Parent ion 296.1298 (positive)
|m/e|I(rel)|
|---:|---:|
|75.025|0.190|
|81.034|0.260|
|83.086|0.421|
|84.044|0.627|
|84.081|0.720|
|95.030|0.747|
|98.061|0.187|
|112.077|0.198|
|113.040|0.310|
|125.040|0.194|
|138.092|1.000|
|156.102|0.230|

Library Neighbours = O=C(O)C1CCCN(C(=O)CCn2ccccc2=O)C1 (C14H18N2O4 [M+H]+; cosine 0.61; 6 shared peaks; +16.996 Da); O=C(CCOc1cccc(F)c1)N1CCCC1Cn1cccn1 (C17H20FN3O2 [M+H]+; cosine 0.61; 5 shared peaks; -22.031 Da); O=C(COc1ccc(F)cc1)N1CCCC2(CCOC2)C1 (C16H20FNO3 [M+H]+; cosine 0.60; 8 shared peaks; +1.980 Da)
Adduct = [M+H]+
Formula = C15H18FNO4
Smiles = CC(C)(Oc1ccc(F)cc1)C(=O)NC1CC(C(=O)O)C1
Instrument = Bruker timsTOF Pro 2
Collision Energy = 60 eV
Ccs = 166.8
